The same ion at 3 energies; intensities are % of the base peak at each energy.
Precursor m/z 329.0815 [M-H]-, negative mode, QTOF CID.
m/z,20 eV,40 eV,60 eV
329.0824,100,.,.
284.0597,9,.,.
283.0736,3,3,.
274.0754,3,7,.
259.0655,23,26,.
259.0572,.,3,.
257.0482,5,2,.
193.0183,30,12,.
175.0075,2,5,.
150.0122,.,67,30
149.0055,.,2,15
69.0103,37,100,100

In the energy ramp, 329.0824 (C16H14ClN4O2-) starts as the base peak and 69.0103 (C2HN2O-) ends as it.
Determine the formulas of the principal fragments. 259.0655 C14H12ClN2O-; 193.0183 C9H6ClN2O-; 150.0122 C8H5ClN-; 149.0055 C8H4ClN-; 69.0103 C2HN2O-
Neutral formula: C16H15ClN4O2
Which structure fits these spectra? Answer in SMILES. O=C(c1cc2cc(Cl)ccc2[nH]1)N1CCCCC1c1ncon1
